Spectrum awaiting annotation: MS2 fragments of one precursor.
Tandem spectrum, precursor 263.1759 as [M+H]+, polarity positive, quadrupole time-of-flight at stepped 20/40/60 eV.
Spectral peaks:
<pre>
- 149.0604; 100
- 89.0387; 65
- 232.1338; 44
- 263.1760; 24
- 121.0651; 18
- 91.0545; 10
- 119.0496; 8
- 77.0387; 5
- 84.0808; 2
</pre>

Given [M+H]+, one obtains M = 263.1759 - 1.0073 = 262.1686 Da.
Against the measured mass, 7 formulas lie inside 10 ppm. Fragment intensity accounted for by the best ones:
C8H22N8S -0.7 ppm, 41%
C15H22N2O2 +1.9 ppm, 100%
C10H23ClN6 +5.2 ppm, 4%
We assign C15H22N2O2, which fits the MS/MS peaks best (+1.9 ppm; RDBE = 6).
Explained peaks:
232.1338 C14H18NO2+, loss of methylamine (CH5N)
149.0604 C9H9O2+, loss of C6H14N2
121.0651 C8H9O+, loss of C7H14N2O
91.0545 C7H7+, loss of C8H16N2O2; benzyl/tropylium
89.0387 C7H5+, loss of C8H18N2O2
Pretty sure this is CNC1CCCN(C(=O)c2cccc(COC)c2)C1 - formula checks out as C15H22N2O2.
